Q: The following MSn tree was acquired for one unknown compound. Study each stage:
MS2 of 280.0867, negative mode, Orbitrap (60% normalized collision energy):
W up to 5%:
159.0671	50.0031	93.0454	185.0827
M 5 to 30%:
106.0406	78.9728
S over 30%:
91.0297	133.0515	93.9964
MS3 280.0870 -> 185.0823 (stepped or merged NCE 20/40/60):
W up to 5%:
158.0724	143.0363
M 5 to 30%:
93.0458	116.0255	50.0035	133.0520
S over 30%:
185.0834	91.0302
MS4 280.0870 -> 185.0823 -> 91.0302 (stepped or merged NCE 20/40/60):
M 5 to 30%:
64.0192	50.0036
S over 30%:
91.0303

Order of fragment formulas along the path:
C11H14N5O2S- -(CH5NO2S)-> C10H9N4-
ADDUCT: [M-H]-
FORMULA: C11H15N5O2S
SMILES: CS(=O)(=O)NC1CC(Nc2ncnc3[nH]ccc23)C1
